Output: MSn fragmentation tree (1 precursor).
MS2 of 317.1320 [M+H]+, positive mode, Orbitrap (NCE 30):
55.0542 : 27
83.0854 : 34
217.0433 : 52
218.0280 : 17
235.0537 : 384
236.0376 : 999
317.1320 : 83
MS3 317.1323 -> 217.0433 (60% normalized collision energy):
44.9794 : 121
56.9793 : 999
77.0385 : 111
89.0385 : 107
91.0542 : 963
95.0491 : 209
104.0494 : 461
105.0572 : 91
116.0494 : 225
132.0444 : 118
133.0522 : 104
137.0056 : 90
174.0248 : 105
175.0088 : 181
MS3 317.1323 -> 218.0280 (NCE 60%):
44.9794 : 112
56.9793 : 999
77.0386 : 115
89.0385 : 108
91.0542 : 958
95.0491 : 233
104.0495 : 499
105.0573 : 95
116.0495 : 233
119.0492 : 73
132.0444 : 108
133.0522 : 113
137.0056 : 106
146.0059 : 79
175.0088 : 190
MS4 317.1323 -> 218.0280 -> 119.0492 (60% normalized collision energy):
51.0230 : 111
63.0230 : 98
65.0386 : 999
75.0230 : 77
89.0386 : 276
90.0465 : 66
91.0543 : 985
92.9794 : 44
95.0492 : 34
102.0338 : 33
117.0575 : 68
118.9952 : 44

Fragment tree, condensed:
C17H21N2O2S+ -(C6H12O)-> C11H9N2OS+
C17H21N2O2S+ -(C6H13N)-> C11H8NO2S+
Top-ranked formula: C17H20N2O2S. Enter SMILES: COc1ccccc1-c1nc(C(=O)NC2CCCCC2)cs1.
